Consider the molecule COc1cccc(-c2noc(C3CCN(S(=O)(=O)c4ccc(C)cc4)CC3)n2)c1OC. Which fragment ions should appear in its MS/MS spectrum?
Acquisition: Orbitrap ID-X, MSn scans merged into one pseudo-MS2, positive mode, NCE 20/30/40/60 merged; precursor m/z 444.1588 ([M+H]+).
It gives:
- MAJOR: 65.038 / 91.054 / 109.065 / 119.060 / 155.016 / 184.043 / 238.090 / 266.085
- MODERATE: 82.065 / 98.060 / 126.055 / 444.159
- MINOR: 51.023 / 63.023 / 68.049 / 179.082
